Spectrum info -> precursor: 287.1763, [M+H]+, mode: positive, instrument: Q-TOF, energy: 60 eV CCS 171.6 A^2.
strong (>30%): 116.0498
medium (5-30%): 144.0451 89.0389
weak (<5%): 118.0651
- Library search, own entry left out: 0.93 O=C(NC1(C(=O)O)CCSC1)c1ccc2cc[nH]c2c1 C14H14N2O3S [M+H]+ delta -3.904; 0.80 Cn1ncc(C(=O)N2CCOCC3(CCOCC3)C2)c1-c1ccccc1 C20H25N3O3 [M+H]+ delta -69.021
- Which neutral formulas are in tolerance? C10H22N8S (+0.7 ppm), C17H22N2O2 (+3.1 ppm), C12H22F4N2O (+7.7 ppm), C12H20F2N6 (-9.5 ppm); 17 CHNOPSFCl formulas within 10 ppm
- Anyone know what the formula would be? C17H22N2O2
- Determine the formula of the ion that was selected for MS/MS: C17H23N2O2+
- For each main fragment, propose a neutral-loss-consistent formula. 144.0451 C9H6NO+, 116.0498 C8H6N+
- What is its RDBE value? 8
- Molecular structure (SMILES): O=C(NCC(O)C1CCCCC1)c1cccc2[nH]ccc12
